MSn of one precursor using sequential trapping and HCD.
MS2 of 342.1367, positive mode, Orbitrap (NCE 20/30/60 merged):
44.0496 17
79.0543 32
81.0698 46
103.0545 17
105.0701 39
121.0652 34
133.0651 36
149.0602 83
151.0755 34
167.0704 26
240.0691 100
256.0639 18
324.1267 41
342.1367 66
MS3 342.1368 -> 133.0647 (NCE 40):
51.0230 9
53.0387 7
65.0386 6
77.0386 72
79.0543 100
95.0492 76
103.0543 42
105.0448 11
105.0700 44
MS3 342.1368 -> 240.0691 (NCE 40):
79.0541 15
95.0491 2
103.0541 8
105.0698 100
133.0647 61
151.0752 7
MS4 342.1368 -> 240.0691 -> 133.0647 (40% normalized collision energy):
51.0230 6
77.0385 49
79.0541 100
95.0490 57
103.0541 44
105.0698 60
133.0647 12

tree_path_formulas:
C16H24NO5S+ -(C7H15NO4S)-> C9H9O+
C16H24NO5S+ -(C5H10O2)-> C11H14NO3S+ -(C2H5NO2S)-> C9H9O+
Q: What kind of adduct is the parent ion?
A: [M+H]+
Q: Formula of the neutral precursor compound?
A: C16H23NO5S
Q: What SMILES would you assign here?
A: C(=O)(O)c1cc(C)c(C)c(S(=O)(=O)N(C)CC2CCCOC2)c1
